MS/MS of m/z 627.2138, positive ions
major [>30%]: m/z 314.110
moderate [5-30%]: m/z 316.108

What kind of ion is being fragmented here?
[2M+H]+
Provide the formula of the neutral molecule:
C12H19N5OS2
Annotate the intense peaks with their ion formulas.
314.110 C12H20N5OS2+
Instrument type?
Bruker timsTOF Pro 2
Energy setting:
20 eV
CCS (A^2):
243.2
